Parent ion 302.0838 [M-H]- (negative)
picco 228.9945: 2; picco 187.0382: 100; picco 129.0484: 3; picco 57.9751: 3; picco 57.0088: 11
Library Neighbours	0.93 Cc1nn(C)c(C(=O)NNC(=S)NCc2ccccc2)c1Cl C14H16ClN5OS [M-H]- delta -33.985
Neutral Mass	303.0921
Candidate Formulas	C9H11F6N5 (-2.6 ppm), C11H18ClN5OS (-3.2 ppm), C8H21N3O5S2 (-3.9 ppm); 23 CHNOPSFCl formulas within 5 ppm
Formula	C11H18ClN5OS
Precursor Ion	C11H17ClN5OS-
Rdbe	5
Smiles	CCCCNC(=S)NNC(=O)c1c(Cl)c(C)nn1C
Instrument	Orbitrap ID-X
Collision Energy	NCE 30%
